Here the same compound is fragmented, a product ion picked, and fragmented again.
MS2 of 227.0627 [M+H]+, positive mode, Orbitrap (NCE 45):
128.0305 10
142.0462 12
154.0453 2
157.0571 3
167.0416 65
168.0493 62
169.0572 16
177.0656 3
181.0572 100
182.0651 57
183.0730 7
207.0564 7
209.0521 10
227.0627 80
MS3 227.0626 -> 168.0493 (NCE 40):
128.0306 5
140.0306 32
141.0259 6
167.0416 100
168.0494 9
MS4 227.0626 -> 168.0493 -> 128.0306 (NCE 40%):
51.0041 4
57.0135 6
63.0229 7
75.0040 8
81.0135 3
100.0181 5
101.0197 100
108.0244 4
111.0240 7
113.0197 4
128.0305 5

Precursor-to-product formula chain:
C10H9F2N2O2+ -(C2H3O2)-> C8H6F2N2+ -(C2H2N)-> C6H4F2N+
Formula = C10H8F2N2O2
Smiles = Cc1nc2cc(F)c(F)cc2n1CC(=O)O
